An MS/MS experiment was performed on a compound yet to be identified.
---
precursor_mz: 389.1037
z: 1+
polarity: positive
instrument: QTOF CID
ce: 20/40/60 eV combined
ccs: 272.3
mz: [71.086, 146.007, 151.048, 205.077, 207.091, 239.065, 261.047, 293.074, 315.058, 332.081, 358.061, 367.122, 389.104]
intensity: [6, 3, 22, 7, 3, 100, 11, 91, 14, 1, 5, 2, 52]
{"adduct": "[M+Na]+", "formula": "C19H18N4O2S", "smiles": "CNC(=O)NC(=O)CCSc1nnc(-c2ccccc2)c2ccccc12"}
